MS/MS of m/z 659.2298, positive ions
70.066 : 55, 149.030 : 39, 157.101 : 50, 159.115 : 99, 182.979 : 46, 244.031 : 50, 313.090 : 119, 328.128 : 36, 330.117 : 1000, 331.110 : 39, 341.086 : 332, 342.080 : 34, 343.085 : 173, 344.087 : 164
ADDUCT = [2M+H]+
NEUTRAL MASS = 329.1100
FORMULA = C13H14F3N5O2
DIAGNOSTIC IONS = 70.066 = pyrrolinium (proline/pyrrolidine immonium)
RDBE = 8
SMILES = NC1CCN(C(=O)c2cc(Cn3ccc(C(F)(F)F)n3)on2)C1
INSTRUMENT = Bruker timsTOF Pro 2
COLLISION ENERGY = 40 eV
CCS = 227.1
